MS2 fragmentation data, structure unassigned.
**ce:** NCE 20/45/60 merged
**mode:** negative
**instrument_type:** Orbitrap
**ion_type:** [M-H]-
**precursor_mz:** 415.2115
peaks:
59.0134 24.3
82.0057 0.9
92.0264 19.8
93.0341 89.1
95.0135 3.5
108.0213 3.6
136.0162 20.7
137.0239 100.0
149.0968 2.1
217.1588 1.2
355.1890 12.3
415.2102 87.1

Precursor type [M-H]-; M(neutral) = 415.2115 + 1.0073 = 416.2188 Da.
My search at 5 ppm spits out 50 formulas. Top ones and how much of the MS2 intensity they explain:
C18H33N4O5P -0.2 ppm, 100%
C24H32O6 -2.7 ppm, 100%
C22H31F3O4 +3.2 ppm, 100%
C20H28N6O4 +3.8 ppm, 100%
Coverage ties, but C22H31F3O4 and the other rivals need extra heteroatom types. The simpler C24H32O6 is right (-2.7 ppm; RDBE 9).
Main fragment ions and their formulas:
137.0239 C7H5O3-, loss of C17H26O3
136.0162 C7H4O3-, loss of C17H27O3
93.0341 C6H5O-, loss of C18H26O5
92.0264 C6H4O-, loss of C18H27O5
59.0134 C2H3O2-, loss of C22H28O4; acetate or sugar cross-ring ion
Which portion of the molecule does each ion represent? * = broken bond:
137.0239 *OC(=O)c1ccc(O)cc1
136.0162 *OC(=O)c1ccc(O)cc1
93.0341 *c1ccc(O)cc1
92.0264 *c1ccc(O)cc1
Natural-product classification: Terpenoids > Sesquiterpenoids
Reference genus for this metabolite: Ferula
Record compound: 8-Daucene-2,4,6-triol, O-(4-Hydroxybenzoyl), 2-Ac [C24H32O6] C(=O)(OC1CC(C)=CCC2(C)C(OC(C)=O)CC(O)(C(C)C)C12)c1ccc(O)cc1
